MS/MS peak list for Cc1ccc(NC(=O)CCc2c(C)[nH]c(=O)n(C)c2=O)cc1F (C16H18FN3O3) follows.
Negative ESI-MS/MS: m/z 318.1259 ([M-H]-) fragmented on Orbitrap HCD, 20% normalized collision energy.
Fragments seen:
strong (>30%): 318.125
medium (5-30%): 139.050 193.061
weak (<5%): 124.056
